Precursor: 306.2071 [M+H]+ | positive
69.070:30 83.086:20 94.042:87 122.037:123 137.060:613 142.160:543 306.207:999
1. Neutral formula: C18H27NO3
2. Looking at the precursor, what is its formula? C18H28NO3+
3. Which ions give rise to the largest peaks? 142.160 C9H20N+, 137.060 C8H9O2+, 122.037 C7H6O2+
4. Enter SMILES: COc1ccc(CC(=O)N2CCCC(C(C)(C)C)C2)cc1O
5. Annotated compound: 1-(3-tert-butylpiperidin-1-yl)-2-(3-hydroxy-4-methoxyphenyl)ethan-1-one
6. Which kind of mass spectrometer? Bruker timsTOF Pro 2
7. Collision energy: 20/40/60 eV combined
8. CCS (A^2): 178.5
